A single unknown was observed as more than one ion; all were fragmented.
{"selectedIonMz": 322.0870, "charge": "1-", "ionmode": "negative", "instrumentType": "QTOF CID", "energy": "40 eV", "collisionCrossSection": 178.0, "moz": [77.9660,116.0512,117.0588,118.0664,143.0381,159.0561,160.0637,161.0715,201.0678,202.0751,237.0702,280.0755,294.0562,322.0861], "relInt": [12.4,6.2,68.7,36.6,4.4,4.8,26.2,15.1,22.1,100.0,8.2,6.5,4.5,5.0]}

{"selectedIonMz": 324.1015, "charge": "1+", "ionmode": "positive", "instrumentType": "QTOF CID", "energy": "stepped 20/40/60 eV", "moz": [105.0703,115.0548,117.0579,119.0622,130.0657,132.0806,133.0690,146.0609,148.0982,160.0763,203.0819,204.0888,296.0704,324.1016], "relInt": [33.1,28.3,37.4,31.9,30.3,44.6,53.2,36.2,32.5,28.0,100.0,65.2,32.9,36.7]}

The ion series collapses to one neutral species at 323.0943 from 322.0870 as [M-H]-, 323.0942 from 324.1015 as [M+H]+.
{"formula": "C14H17N3O4S", "fragments": "from the [M+H]+ precursor, 204.0888 C11H12N2O2+, 203.0819 C11H11N2O2+, 146.0609 C9H8NO+, 132.0806 C9H10N+, 117.0579 C8H7N+", "smiles": "O=C1CC(c2ccc(NS(=O)(=O)N3CCC3)cc2)CC(=O)N1"}
